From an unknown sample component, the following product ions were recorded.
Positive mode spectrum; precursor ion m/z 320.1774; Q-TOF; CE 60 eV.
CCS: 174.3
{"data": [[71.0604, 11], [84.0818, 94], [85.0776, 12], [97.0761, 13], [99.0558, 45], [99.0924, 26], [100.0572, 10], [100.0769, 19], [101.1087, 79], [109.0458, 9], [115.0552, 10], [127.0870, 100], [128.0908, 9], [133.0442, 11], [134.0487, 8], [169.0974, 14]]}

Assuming [M+H]+, what neutral mass results? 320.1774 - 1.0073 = 319.1701 Da.
formula_candidates=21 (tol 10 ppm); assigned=C17H22FN3O2; error=+1.6 ppm; rdbe=8
Fragments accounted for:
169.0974 C8H13N2O2+, loss of C9H10FN
127.0870 C6H11N2O+, loss of C11H12FNO
101.1087 C5H13N2+, loss of C12H10FNO2
100.0769 C5H10NO+, loss of C12H13FN2O
99.0924 C5H11N2+, loss of C12H12FNO2
99.0558 C4H7N2O+, loss of C13H16FNO
97.0761 C5H9N2+, loss of C12H14FNO2
85.0776 C4H9N2+, loss of C13H14FNO2
84.0818 C5H10N+, loss of C12H13FN2O2
Portions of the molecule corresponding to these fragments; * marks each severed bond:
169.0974 *C(=O)N1CCCN(C(C)=O)CC1
101.1087 *N1CCCN(*)CC1
99.0924 *N1CCCN(*)CC1
97.0761 *N1CCCN(*)CC1
These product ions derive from CC(=O)N1CCCN(C(=O)NC2CC2c2cccc(F)c2)CC1, molecular formula C17H22FN3O2.
